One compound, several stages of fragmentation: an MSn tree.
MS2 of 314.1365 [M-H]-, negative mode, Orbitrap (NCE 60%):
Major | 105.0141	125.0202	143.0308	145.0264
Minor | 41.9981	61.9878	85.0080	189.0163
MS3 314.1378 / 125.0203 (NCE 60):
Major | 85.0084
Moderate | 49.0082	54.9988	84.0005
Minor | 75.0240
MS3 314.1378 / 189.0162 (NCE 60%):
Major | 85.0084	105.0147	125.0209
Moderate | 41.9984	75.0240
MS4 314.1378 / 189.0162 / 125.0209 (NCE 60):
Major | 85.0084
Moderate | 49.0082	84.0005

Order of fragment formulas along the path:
C16H19F3NO2-, minus C9H16FNO2 gives C7H3F2-
{"formula": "C16H20F3NO2", "smiles": "Fc1cc(C(=O)NC(C)(C)C2CCOCC2)ccc1C(F)F"}
